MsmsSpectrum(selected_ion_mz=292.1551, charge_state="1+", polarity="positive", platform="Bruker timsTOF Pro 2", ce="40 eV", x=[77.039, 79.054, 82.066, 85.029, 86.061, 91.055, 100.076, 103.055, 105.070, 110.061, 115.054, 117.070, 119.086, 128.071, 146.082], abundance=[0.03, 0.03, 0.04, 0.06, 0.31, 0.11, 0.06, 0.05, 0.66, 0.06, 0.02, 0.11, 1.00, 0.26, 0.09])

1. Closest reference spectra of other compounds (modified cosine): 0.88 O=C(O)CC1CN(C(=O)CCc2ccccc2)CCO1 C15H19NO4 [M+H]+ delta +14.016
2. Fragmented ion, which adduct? [M+H]+
3. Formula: C16H21NO4
4. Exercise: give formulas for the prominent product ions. 146.082 C6H12NO3+; 128.071 C6H10NO2+; 119.086 C9H11+; 117.070 C9H9+; 105.070 C8H9+; 91.055 C7H7+; 86.061 C4H8NO+; 85.029 C4H5O2+
5. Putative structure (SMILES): Cc1cccc(CCC(=O)N2CCOC(CC(=O)O)C2)c1
